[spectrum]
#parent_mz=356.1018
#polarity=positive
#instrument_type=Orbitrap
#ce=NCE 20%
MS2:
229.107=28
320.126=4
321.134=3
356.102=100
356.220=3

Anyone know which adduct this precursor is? [M+Na]+
Which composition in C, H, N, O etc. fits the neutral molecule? C18H20ClNO3
What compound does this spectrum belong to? 1-{5-[(2-chlorophenoxy)methyl]-2-furoyl}-3-methylpiperidine
Enter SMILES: CC1CCCN(C(=O)c2ccc(COc3ccccc3Cl)o2)C1
